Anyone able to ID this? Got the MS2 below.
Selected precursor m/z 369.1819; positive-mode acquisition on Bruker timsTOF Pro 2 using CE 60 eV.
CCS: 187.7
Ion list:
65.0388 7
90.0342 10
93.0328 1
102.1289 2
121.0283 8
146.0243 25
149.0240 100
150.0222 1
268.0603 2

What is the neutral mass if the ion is [M+H]+? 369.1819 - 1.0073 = 368.1746 Da.
A 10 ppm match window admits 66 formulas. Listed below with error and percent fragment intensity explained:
C18H25FN2O5 -0.3 ppm, 99%
C21H24N2O4 +2.8 ppm, 100%
C16H25ClN6O2 +5.1 ppm, 100%
C15H25N6O3P +5.6 ppm, 100%
Parsimony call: C21H24N2O4 (+2.8 ppm, RDBE 11) beats C16H25ClN6O2, which covers the fragments equally but needs more heteroatom kinds.
Observed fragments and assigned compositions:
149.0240 C8H5O3+, loss of C13H20N2O
146.0243 C8H4NO2+, loss of C13H21NO2
121.0283 C7H5O2+, loss of C14H20N2O2
90.0342 C6H4N+, loss of C15H21NO4
65.0388 C5H5+, loss of C16H20N2O4
Identified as CCCN(C(=O)c1ccccc1NC(=O)c1cccc2c1OCO2)C(C)C (molecular formula C21H24N2O4).
